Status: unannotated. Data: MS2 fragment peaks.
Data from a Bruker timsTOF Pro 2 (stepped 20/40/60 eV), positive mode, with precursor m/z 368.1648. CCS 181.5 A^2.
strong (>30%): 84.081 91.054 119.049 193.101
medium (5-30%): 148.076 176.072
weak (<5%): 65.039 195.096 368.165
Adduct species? [M+H]+
What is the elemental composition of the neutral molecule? C17H25N3O4S
Q: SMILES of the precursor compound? Cc1ccc(C(=O)NCC(=O)N2CCC(N(C)S(C)(=O)=O)CC2)cc1
